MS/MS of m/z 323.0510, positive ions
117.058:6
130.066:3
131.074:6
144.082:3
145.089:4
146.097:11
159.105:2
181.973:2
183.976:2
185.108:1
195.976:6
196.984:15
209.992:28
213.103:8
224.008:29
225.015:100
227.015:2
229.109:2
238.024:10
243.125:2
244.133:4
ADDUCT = [M+H]+
FORMULA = C13H15BrN4O
SMILES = O=c1nc(CN2CCCCc3cc(Br)ccc32)[nH][nH]1
INSTRUMENT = Bruker timsTOF Pro 2
COLLISION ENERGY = 40 eV
CCS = 165.5
